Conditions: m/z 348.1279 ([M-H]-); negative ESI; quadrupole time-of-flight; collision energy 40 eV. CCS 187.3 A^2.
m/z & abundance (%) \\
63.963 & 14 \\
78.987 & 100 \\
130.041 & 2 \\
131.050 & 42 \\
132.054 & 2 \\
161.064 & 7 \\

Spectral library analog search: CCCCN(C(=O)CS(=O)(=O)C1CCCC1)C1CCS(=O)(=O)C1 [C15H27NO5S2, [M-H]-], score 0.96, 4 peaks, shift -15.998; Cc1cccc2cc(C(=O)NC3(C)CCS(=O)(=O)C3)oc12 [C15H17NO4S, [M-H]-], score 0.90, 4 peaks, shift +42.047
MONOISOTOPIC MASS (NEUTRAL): 349.1348
Which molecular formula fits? C18H23NO4S
What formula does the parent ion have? C18H22NO4S-
Major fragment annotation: 161.064 C7H13O2S-; 131.050 C9H7O-; 78.987 CH3O2S-; 63.963 O2S-
Which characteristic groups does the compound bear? amide; sulfone; benzene ring; furan
Molecular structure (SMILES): Cc1cccc2oc(C(=O)NCC3(S(C)(=O)=O)CCCCC3)cc12
State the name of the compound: N-[(1-methanesulfonylcyclohexyl)methyl]-4-methyl-1-benzofuran-2-carboxamide
